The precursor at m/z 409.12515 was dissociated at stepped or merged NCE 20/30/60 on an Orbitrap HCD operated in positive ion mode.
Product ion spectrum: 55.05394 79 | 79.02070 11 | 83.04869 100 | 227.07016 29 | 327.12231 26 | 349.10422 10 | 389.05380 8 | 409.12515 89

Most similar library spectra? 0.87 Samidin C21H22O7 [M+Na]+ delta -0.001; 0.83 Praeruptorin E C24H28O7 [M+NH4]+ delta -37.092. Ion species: [M+Na]+. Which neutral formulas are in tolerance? C15H15FN10O2 (-1.1 ppm), C21H22O7 (-1.6 ppm), C13H25F2N4O3PS (+1.6 ppm), C10H24ClN8O4P (+3.3 ppm), C12H16F2N10O3 (-4.0 ppm); 68 CHNOPSFCl formulas within 5 ppm. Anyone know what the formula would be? C21H22O7. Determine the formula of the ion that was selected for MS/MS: C21H22NaO7+. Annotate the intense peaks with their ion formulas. 349.10422 C19H18NaO5+, 327.12231 C19H19O5+, 227.07016 C14H11O3+, 83.04869 C5H7O+, 55.05394 C4H7+. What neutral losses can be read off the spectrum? C2H4O2 (acetic acid) to 349.10422. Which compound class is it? Coumarins and derivatives / Pyranocoumarins. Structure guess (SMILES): CC=C(C)C(=O)OC1C(OC(C)=O)c2c(ccc3ccc(=O)oc23)OC1(C)C. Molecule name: DL-Praeruptorin A. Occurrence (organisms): Peucedanum japonicum.
